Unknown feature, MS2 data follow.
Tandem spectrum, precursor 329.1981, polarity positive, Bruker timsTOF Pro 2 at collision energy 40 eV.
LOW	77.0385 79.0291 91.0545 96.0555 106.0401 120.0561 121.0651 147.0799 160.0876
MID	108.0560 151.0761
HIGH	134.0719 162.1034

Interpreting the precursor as [M+H]+ gives M = 329.1981 - 1.0073, i.e. 328.1908 Da.
Mass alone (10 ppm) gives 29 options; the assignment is C18H24N4O2, error +2.7 ppm, RDBE 9.
Given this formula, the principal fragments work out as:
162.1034 C9H12N3+, loss of C9H13NO2
151.0761 C9H11O2+, loss of C9H14N4
134.0719 C7H8N3+, loss of C11H17NO2
108.0560 C5H6N3+, loss of C13H19NO2
Explained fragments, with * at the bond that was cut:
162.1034 *C1CCCN(c2ncccn2)C1
151.0761 *Cc1cc(OC)cc(OC)c1
Everything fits N-[(3,5-dimethoxyphenyl)methyl]-1-(pyrimidin-2-yl)piperidin-3-amine, C18H24N4O2, SMILES COc1cc(CNC2CCCN(c3ncccn3)C2)cc(OC)c1.
